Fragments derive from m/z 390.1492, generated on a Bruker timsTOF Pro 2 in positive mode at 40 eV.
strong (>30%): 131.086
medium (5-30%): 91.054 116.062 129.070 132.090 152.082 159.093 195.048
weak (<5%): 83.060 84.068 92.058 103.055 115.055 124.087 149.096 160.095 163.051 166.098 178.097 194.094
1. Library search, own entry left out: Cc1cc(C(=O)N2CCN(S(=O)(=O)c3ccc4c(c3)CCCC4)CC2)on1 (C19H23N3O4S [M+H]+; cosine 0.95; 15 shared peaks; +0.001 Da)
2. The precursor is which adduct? [M+H]+
3. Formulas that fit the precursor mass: C10H25FN7O4PS (+2.3 ppm), C19H23N3O4S (+2.6 ppm), C14H29FNO6PS (-4.6 ppm), C19H20FN3O5 (+8.3 ppm), C22H17F2N5 (-8.4 ppm); 110 CHNOPSFCl formulas within 10 ppm
4. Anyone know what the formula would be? C19H23N3O4S
5. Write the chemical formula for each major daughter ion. 195.048 C10H11O2S+; 152.082 C7H10N3O+; 131.086 C10H11+; 129.070 C10H9+; 116.062 C9H8+; 91.054 C7H7+; 84.068 C4H8N2+; 83.060 C4H7N2+
6. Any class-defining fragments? 91.054 = benzyl/tropylium
7. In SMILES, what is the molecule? Cc1cc(C(=O)N2CCN(S(=O)(=O)c3ccc4c(c3)CCCC4)CC2)no1
